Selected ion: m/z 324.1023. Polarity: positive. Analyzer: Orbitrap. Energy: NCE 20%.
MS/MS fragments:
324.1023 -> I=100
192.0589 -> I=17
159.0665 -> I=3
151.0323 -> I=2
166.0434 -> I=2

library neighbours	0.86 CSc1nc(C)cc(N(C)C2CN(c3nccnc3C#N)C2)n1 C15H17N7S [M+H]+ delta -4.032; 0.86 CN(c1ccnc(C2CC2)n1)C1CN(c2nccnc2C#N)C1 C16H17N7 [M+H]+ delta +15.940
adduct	[M+H]+
neutral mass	323.0953
formula	C15H13N7S
fragments	192.0589 C9H10N3S+
smiles	CN(c1ncnc2ccsc12)C1CN(c2nccnc2C#N)C1
